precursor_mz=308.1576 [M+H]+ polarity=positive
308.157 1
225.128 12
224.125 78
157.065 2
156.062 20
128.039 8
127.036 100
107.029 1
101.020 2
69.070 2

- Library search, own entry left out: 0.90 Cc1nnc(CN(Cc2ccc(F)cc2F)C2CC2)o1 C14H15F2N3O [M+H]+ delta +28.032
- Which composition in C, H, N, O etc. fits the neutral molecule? C16H19F2N3O
- What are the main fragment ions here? 224.125 C13H16F2N+, 156.062 C8H8F2N+, 127.036 C7H5F2+
- Ring/double-bond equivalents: 8
- Structural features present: tertiary amine, benzene ring, aryl fluoride
- Proposed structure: Cc1nnc(CN(Cc2cc(F)ccc2F)C2CCCC2)o1
- MS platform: Bruker timsTOF Pro 2
- Energy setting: 20/40/60 eV combined
- CCS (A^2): 167.2
